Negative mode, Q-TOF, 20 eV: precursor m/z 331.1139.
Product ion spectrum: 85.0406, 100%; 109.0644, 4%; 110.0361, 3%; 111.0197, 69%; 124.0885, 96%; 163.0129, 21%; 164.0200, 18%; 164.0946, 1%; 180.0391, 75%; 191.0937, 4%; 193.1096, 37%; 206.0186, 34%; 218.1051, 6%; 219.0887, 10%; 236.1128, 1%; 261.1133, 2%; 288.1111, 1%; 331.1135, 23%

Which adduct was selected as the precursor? [M-H]-. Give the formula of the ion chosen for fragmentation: C12H14F3N6O2-. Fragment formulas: 206.0186 C6H3F3N3O2-, 193.1096 C9H13N4O-, 180.0391 C5H5F3N3O-, 124.0885 C6H10N3-, 85.0406 C3H5N2O-. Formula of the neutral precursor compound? C12H15F3N6O2. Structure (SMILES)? CC(NC(=O)Nc1cc(CC)nn1C)c1nc(C(F)(F)F)no1. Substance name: 3-(3-ethyl-1-methyl-1H-pyrazol-5-yl)-1-{1-[3-(trifluoromethyl)-1,2,4-oxadiazol-5-yl]ethyl}urea.
